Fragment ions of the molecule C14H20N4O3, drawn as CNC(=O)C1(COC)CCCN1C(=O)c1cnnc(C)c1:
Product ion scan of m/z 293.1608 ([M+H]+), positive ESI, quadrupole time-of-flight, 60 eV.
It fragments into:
    mz=65.0391 | abundance=4
    mz=67.0422 | abundance=5
    mz=68.0495 | abundance=4
    mz=78.0344 | abundance=3
    mz=79.0296 | abundance=16
    mz=80.0500 | abundance=9
    mz=82.0291 | abundance=4
    mz=82.0658 | abundance=27
    mz=86.0605 | abundance=3
    mz=93.0455 | abundance=6
    mz=94.0534 | abundance=100
    mz=96.0452 | abundance=2
    mz=98.0601 | abundance=2
    mz=109.0769 | abundance=6
    mz=110.0608 | abundance=2
    mz=114.0923 | abundance=17
    mz=123.0561 | abundance=4
    mz=188.0826 | abundance=3
CCS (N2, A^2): 169.4
